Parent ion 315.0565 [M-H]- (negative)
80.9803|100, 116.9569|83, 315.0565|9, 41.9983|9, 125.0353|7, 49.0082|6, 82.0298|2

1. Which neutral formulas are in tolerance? C7H18ClN6O2PS (-0.1 ppm), C14H9F5N2O (+0.9 ppm), C11H10F6N2O2 (-2.8 ppm), C13H17ClN2O3S (-3.4 ppm); 40 CHNOPSFCl formulas within 5 ppm
2. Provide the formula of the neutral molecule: C13H17ClN2O3S
3. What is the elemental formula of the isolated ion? C13H16ClN2O3S-
4. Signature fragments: 41.9983 = cyanate
5. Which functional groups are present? amide, methoxy, carbamate, piperidine, thiophene, aryl chloride
6. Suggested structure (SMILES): COC(=O)N1CCC(CNC(=O)c2ccc(Cl)s2)CC1
7. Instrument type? Orbitrap ID-X, MSn scans merged into one pseudo-MS2
8. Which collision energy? merged NCE 20/30/40/60
